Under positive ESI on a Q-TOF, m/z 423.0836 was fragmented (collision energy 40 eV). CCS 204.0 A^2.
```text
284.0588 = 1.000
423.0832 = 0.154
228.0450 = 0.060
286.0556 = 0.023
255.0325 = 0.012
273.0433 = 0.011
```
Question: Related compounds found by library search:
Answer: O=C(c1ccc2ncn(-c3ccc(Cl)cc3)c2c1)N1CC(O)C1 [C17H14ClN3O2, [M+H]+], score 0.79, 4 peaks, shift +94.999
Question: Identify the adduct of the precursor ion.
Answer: [M+H]+
Question: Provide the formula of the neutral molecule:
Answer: C19H14ClF3N4O2
Question: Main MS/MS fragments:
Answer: 284.0588 C15H11ClN3O+
Question: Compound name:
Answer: 1-[1-(4-chlorophenyl)-1H-1,3-benzodiazole-6-carbonyl]-3-(2,2,2-trifluoroethyl)imidazolidin-4-one
Question: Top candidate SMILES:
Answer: O=C1CN(C(=O)c2ccc3ncn(-c4ccc(Cl)cc4)c3c2)CN1CC(F)(F)F
